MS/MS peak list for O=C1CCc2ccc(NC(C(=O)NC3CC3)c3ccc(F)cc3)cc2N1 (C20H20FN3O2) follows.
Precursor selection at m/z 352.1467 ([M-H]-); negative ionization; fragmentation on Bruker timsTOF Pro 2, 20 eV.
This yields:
mz,intensity
352.1478,13
269.1086,100
173.0718,11
146.0611,27
146.0566,11
Collision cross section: 198.8
